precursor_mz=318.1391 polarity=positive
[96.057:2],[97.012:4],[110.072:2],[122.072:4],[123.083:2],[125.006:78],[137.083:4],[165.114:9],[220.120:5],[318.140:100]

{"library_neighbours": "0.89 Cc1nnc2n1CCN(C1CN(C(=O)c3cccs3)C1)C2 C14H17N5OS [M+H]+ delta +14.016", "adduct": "[M+H]+", "formula": "C15H19N5OS", "fragments": "220.120 C10H14N5O+; 165.114 C8H13N4+; 137.083 C6H9N4+; 125.006 C6H5OS+; 122.072 C6H8N3+; 97.012 C5H5S+", "name": "3-{3-methyl-5H,6H,7H,8H-[1,2,4]triazolo[4,3-a]pyrazin-7-yl}-1-(5-methylthiophene-2-carbonyl)azetidine", "smiles": "Cc1ccc(C(=O)N2CC(N3CCn4c(C)nnc4C3)C2)s1", "instrument": "Bruker timsTOF Pro 2", "collision_energy": "20/40/60 eV combined", "ccs": "174.7"}
